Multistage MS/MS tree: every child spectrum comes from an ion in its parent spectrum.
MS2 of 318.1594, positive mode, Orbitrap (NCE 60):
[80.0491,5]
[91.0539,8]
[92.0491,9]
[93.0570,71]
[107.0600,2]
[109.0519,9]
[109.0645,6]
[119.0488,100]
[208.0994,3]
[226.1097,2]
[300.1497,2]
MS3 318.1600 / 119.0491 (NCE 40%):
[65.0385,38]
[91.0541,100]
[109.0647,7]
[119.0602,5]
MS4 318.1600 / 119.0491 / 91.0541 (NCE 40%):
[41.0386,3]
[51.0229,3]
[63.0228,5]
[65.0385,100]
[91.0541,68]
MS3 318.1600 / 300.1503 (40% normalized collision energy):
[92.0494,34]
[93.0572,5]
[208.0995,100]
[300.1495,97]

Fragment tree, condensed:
C20H20N3O+, minus C12H13N3 gives C8H7O+, minus CO gives C7H7+
C20H20N3O+, minus H2O gives C20H18N3+
Ionized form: [M+H]+
State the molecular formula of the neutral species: C20H19N3O
What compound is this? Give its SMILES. Cc1cccc(C(=O)Nc2ccc(NCc3cccnc3)cc2)c1
